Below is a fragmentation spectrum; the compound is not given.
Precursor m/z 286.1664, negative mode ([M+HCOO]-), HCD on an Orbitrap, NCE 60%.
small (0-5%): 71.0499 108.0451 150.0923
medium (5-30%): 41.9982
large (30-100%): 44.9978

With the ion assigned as [M+HCOO]-, the free molecule has mass 286.1664 - 44.9982 = 241.1682.
Only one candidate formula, C13H23NO3, falls inside +/-5 ppm (+1.7 ppm; RDBE 3).
Interpretation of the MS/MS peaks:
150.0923 C9H12NO-, loss of C5H12O4
71.0499 C4H7O-, loss of C10H17NO4
41.9982 CNO-, loss of C13H24O4; cyanate
Rough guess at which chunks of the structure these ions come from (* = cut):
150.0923 *CC(*)NC(=O)C(C)=CC=CC
71.0499 *C(C)(O)CC
Formula C13H23NO3 - structure CC=CC=C(C)C(=O)NC(CO)C(C)(O)CC.
Compound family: Fatty amides
